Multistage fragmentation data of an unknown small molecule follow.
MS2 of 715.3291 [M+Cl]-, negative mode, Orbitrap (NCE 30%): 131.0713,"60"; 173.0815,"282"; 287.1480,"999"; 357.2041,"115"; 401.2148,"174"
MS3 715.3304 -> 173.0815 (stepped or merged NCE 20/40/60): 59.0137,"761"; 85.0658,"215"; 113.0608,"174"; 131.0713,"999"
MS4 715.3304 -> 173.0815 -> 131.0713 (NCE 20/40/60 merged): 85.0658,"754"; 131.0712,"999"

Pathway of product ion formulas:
C32H56ClO15- -(C24H43ClO11)-> C8H13O4- -(C2H2O)-> C6H11O3-
- Molecular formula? C32H56O15
- What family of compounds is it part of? Organic acids and derivatives > Peptidomimetics > Depsipeptides
- Annotation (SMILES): CCC(C)C(OC(C)=O)C(=O)OC(C(=O)OC(C(=O)OC(C(=O)OCC(O)C(O)C(O)C(O)CO)C(C)CC)C(C)CC)C(C)CC
